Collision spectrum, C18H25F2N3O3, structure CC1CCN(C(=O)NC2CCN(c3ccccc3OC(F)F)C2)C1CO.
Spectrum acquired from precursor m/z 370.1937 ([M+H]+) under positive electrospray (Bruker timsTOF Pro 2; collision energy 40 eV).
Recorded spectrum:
**+++ >30%** 235.0886 255.0950 [C12H13F2N2O2+] 212.0889 [C11H12F2NO+]
**++ 5-30%** 116.1076 [C6H14NO+] 172.0762 [C11H10NO+] 142.0865 [C7H12NO2+] 99.0809 [C6H11O+] 81.0703 [C6H9+]
Collision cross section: 182.1
